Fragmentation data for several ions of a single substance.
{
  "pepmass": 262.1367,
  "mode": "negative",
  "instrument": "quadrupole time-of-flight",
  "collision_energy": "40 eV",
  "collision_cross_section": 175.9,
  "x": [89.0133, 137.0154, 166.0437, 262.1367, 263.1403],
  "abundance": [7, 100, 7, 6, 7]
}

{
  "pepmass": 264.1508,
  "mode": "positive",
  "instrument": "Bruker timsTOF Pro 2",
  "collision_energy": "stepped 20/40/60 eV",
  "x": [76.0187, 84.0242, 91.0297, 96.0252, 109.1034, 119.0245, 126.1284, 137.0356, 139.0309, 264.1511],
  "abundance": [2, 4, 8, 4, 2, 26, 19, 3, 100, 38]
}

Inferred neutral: 263.1440 from 262.1367 as [M-H]-, 263.1435 from 264.1508 as [M+H]+
1. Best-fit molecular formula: C14H18FN3O
2. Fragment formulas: from the [M+H]+ precursor, 139.0309 C6H4FN2O+, 126.1284 C8H16N+, 119.0245 C6H3N2O+, 96.0252 C5H3FN+
3. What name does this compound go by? N-(6-fluoropyridin-3-yl)-2-azaspiro[3.5]nonane-2-carboxamide
4. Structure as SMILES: O=C(Nc1ccc(F)nc1)N1CC2(CCCCC2)C1
